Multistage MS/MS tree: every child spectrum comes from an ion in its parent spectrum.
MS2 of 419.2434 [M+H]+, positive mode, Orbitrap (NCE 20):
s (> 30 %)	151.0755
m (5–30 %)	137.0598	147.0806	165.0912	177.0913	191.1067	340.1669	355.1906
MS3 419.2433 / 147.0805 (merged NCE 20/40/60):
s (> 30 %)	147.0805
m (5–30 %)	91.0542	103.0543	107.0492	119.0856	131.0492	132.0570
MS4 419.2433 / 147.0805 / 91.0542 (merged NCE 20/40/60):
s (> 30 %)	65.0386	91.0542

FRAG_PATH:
C24H35O6+, minus C14H24O5 gives C10H11O+, minus C3H4O gives C7H7+
Best-fit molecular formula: C24H34O6
Which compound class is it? Lignans, neolignans and related compounds > Dibenzylbutane lignans
NP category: Shikimates and Phenylpropanoids; Lignans; Dibenzylbutane lignans
Putative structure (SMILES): COCC(Cc1ccc(OC)c(OC)c1)C(COC)Cc1ccc(OC)c(OC)c1
Molecule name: Phyllanthin
